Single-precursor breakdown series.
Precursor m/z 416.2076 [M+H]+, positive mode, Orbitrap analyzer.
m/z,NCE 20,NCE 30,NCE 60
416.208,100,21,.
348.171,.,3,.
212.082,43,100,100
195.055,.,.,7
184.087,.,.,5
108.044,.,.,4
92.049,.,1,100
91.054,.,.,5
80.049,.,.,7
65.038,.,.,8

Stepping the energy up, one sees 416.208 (C24H26N5O2+) lose its lead to 212.082 (C12H10N3O+).
1. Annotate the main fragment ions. 212.082 C12H10N3O+; 92.049 C6H6N+
2. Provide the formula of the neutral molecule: C24H25N5O2
3. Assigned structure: CC(=O)N1CC(C)(C)c2ccc(NC(=O)c3cccnc3NCc3ccncc3)cc21
